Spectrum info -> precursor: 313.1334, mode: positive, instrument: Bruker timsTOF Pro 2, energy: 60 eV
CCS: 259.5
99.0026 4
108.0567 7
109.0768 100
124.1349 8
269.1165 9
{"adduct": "[M+H]+", "formula": "C13H20N4O3S", "fragments": "109.0768 C6H9N2+, 108.0567 C5H6N3+", "groups": "sulfonamide; urea; pyridine; pyrrolidine", "smiles": "Cc1cnccc1NC(=O)NCC1CCN(S(C)(=O)=O)C1"}
